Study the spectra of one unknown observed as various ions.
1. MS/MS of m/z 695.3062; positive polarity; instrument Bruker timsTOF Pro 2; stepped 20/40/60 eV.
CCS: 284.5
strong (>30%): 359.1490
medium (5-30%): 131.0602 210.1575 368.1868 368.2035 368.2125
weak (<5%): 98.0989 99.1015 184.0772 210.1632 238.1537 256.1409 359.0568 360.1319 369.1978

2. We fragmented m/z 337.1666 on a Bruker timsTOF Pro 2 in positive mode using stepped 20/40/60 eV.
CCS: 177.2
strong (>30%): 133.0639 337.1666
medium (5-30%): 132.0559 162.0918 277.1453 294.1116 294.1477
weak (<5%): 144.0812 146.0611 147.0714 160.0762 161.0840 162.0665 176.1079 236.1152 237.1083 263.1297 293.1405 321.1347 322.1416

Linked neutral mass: 336.1585 from 695.3062 as [2M+Na]+; 336.1593 from 337.1666 as [M+H]+
- Candidate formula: C19H20N4O2
- Peak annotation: from the [M+H]+ precursor, 294.1116 C16H14N4O2+, 277.1453 C17H17N4+, 162.0918 C10H12NO+, 133.0639 C9H9O+, 132.0559 C7H6N3+
- What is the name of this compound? 8-methoxy-5-methyl-1-{3-methyl-[1,2,4]triazolo[4,3-a]pyridine-6-carbonyl}-1,2,3,4-tetrahydroquinoline
- Any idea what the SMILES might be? COc1ccc(C)c2c1N(C(=O)c1ccc3nnc(C)n3c1)CCC2
